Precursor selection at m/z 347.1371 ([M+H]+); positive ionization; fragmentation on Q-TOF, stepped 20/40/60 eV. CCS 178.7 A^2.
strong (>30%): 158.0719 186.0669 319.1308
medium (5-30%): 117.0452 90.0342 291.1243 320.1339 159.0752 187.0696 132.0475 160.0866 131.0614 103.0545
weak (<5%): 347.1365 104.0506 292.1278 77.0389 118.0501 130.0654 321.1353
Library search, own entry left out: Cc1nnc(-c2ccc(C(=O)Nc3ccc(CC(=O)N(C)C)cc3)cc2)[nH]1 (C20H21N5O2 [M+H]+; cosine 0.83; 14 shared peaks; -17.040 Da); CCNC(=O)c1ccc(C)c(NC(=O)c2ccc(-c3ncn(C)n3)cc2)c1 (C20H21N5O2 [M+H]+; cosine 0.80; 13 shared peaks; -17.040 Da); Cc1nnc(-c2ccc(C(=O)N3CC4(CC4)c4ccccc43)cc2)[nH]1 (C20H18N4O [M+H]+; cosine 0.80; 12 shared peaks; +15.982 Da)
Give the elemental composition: C17H14N8O
Are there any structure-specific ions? 77.0389 = phenyl
RDB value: 15
Structure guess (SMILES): c1ccc(NC(=O)c2cccc(-c3n[nH]c(C)n3)c2)cc1-c1nnn[nH]1
